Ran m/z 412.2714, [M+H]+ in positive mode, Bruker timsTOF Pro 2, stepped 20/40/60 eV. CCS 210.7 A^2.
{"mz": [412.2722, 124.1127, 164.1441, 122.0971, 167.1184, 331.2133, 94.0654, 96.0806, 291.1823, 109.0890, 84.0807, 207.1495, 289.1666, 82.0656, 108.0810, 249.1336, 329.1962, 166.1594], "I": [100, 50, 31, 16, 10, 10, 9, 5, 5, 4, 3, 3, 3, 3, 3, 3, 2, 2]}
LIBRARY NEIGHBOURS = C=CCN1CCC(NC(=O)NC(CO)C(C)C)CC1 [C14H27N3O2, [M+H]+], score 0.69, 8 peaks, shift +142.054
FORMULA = C23H33N5O2
PRECURSOR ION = C23H34N5O2+
FRAGMENTS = 331.2133 C18H27N4O2+, 167.1184 C9H15N2O+, 124.1127 C8H14N+, 122.0971 C8H12N+, 109.0890 C7H11N+, 96.0806 C6H10N+, 94.0654 C6H8N+, 84.0807 C5H10N+
GROUPS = amide, tertiary amine, pyridine, pyrrolidine
SMILES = C(=O)(NC1CN(C2CC2)CC1C)c1cccc(C(=O)NC2CN(C3CC3)CC2C)n1
NAME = N2,N6-bis(1-cyclopropyl-4-methylpyrrolidin-3-yl)pyridine-2,6-dicarboxamide
